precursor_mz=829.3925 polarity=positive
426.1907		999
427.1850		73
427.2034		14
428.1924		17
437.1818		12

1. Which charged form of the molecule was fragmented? [2M+Na]+
2. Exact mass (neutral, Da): 403.2008
3. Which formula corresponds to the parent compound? C23H25N5O2
4. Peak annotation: 426.1907 C23H25N5NaO2+
5. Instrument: Bruker timsTOF Pro 2
6. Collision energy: stepped 20/40/60 eV
7. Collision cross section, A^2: 283.1
